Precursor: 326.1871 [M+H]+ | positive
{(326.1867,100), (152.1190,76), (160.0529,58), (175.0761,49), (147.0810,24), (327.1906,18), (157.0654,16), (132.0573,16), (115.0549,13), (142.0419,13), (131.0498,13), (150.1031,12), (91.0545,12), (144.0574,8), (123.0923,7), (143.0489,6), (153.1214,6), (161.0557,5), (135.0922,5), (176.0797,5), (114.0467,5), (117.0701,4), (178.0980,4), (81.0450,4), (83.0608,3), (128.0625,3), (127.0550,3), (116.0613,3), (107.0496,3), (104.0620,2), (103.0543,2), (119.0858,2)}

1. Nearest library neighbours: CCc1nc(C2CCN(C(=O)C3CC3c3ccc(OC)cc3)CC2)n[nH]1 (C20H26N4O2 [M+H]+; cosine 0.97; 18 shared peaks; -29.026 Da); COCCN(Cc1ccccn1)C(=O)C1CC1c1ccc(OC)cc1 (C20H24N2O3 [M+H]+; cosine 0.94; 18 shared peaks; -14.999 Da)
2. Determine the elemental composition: C19H23N3O2
3. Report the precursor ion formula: C19H24N3O2+
4. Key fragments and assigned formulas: 175.0761 C11H11O2+; 160.0529 C8H6N3O+; 157.0654 C11H9O+; 152.1190 C8H14N3+; 147.0810 C10H11O+; 142.0419 C8H4N3+; 132.0573 C7H6N3+; 115.0549 C9H7+
5. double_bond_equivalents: 10
6. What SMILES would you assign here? C1(c2ccc(OC)cc2)CC1C(=O)N1CCCC(c2ccn[nH]2)C1
7. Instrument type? Bruker timsTOF Pro 2
8. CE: stepped 20/40/60 eV
9. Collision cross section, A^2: 183.1
